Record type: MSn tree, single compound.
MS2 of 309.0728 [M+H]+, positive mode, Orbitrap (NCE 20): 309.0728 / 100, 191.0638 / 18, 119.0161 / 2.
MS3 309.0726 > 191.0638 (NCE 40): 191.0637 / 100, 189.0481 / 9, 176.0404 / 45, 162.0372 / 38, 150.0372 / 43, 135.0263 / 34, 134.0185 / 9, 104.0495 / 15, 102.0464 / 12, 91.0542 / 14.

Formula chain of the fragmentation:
C14H17N2O2S2+ -(C4H6O2S)-> C10H11N2S+
Empirical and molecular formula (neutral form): C14H16N2O2S2. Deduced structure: CN(c1nc(-c2ccccc2)cs1)C1CCS(=O)(=O)C1. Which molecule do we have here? 3-[methyl(4-phenyl(1,3-thiazol-2-yl))amino]thiolane-1,1-dione.
